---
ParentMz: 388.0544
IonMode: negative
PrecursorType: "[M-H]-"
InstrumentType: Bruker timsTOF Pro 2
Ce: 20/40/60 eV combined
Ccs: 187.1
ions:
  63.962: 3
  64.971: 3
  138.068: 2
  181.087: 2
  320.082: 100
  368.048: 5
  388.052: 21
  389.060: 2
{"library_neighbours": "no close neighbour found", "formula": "C15H17ClFN3O4S", "groups": "sulfonamide; benzene ring; aryl fluoride; aryl chloride", "smiles": "n1oc(C2CCC(CNS(=O)(=O)Cc3cc(Cl)ccc3F)O2)nc1C"}
